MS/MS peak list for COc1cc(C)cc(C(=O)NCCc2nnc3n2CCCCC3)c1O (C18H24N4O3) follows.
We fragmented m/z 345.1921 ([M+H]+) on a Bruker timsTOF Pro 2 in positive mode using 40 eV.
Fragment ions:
质荷比 | 相对强度 | 归属
--- | --- | ---
109.0633 | 21 | C7H9O+
122.0717 | 62 | C6H8N3+
152.1187 | 186 | C8H14N3+
164.1187 | 999 | C9H14N3+
165.0551 | 402 | C9H9O3+
181.1453 | 752 | C9H17N4+
